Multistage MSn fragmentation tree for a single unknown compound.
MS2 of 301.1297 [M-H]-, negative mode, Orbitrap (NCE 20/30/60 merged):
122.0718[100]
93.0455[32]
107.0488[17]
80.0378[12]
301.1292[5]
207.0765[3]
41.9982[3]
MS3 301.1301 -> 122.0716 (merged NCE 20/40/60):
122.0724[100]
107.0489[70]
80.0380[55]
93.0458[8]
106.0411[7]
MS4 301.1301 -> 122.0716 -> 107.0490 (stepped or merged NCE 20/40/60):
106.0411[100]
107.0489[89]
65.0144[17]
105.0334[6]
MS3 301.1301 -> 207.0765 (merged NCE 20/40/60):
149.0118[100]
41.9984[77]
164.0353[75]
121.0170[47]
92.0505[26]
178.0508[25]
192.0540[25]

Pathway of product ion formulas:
C15H17N4O3- -(C9H9NO3)-> C6H8N3- -(CH3)-> C5H5N3-
C15H17N4O3- -(C5H6N2)-> C10H11N2O3-
Which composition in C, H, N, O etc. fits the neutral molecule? C15H18N4O3. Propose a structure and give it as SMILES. COc1ccc(NC(=O)N2CCc3nc[nH]c3C2)cc1OC. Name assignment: N-(3,4-DIMETHOXYPHENYL)-1H,4H,5H,6H,7H-IMIDAZO[4,5-C]PYRIDINE-5-CARBOXAMIDE.
